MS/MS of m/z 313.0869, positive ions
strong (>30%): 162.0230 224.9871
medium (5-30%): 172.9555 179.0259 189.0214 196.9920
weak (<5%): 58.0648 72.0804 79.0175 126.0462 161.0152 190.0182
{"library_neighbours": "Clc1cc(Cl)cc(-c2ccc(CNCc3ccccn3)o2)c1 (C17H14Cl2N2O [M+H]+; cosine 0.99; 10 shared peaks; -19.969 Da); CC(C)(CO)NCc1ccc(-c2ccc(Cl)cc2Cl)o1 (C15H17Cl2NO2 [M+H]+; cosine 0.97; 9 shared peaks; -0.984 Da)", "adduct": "[M+H]+", "formula": "C15H18Cl2N2O", "fragments": "224.9871 C11H7Cl2O+; 196.9920 C10H7Cl2+; 179.0259 C10H8ClO+; 162.0230 C10H7Cl+; 161.0152 C10H6Cl+", "groups": "secondary amine, tertiary amine, benzene ring, furan, aryl chloride", "smiles": "c1(-c2cc(Cl)cc(Cl)c2)ccc(CNCCN(C)C)o1", "instrument": "Orbitrap ID-X", "collision_energy": "NCE 60%"}
